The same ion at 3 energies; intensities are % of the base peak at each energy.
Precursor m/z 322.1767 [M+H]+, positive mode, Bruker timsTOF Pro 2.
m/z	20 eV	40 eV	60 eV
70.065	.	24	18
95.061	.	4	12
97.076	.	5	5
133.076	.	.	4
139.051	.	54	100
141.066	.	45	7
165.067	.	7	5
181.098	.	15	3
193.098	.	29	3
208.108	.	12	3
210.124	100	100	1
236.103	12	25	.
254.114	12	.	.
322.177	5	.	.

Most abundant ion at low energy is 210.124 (C10H16N3O2+); at high energy it is 139.051 (C6H7N2O2+).
{"fragments": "254.114 C11H16N3O4+, 236.103 C11H14N3O3+, 210.124 C10H16N3O2+, 208.108 C10H14N3O2+, 193.098 C10H13N2O2+, 181.098 C9H13N2O2+, 141.066 C6H9N2O2+, 139.051 C6H7N2O2+", "formula": "C16H23N3O4", "smiles": "n1c(C2CCCN(C(=O)OC3CCCC3)C2)cc(C(=O)O)n1C"}
